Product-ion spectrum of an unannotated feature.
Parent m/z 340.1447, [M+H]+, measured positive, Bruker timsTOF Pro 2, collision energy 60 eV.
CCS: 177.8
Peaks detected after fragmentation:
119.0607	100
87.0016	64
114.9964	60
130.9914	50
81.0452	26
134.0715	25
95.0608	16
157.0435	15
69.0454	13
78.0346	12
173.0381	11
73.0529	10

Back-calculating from [M+H]+, 340.1447 - 1.0073 yields a neutral mass of 339.1374 Da.
50 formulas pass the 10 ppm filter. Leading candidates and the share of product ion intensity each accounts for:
C14H21N5O3S +2.7 ppm, 100%
C10H20F2N7O2P -2.9 ppm, 100%
C12H18FN9S -4.6 ppm, 88%
C16H22ClN3O3 +7.2 ppm, 94%
C17H23FNO3P -7.5 ppm, 94%
Tied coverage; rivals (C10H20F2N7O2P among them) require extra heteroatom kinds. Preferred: C14H21N5O3S, +2.7 ppm, RDBE 7.
Peak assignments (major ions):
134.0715 C7H8N3+, loss of C7H14N2O3S
130.9914 C3H3N2O2S+, loss of C11H19N3O
119.0607 C7H7N2+, loss of C7H15N3O3S
114.9964 C3H3N2OS+, loss of C11H19N3O2
95.0608 C5H7N2+, loss of C9H15N3O3S
87.0016 C2H3N2S+, loss of C12H19N3O3
81.0452 C4H5N2+, loss of C10H17N3O3S
Bond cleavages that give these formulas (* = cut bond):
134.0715 *C1CC(c2ncc[nH]2)N(*)C1
130.9914 *n1cnc(S(*)(=O)=O)c1
81.0452 *C(*)c1ncc[nH]1
Conclusion: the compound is COC1CC(c2ncc[nH]2)N(S(=O)(=O)c2cn(C(C)C)cn2)C1, formula C14H21N5O3S.
